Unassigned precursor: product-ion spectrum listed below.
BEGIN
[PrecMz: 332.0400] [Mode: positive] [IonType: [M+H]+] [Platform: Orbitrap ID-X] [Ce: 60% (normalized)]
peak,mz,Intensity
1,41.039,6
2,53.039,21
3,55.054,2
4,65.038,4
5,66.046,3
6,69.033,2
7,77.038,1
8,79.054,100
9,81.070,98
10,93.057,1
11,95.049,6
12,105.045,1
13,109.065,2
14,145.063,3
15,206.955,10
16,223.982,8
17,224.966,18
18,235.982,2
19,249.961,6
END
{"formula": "C15H14BrN3O", "smiles": "C=C1CC(C)(C(=O)Nc2ccc3cc(Br)cnc3n2)C1"}
